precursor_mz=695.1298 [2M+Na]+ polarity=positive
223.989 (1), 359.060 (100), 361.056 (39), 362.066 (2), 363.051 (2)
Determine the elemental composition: C16H17ClN2O2S. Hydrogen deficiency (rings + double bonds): 9. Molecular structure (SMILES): O=C1CCC2(C(=O)NC3CCCC3)Sc3ccc(Cl)cc3N12. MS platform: Bruker timsTOF Pro 2. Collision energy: 40 eV. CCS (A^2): 245.3.
